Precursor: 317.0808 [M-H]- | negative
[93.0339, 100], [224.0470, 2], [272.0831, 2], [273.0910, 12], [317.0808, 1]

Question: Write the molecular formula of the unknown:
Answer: C20H14O4
Question: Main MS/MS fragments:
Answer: 273.0910 C19H13O2-; 93.0339 C6H5O-
Question: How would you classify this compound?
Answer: Organoheterocyclic compounds > Benzofurans > Benzofuranones
Question: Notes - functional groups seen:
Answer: lactone, phenol, benzene ring
Question: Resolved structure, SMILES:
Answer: c1ccc2c(c1)C(c1ccc(O)cc1)(c1ccc(O)cc1)OC2=O
Question: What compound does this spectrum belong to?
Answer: phenolphthalein
Question: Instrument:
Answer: Orbitrap ID-X
Question: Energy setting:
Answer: NCE 20%
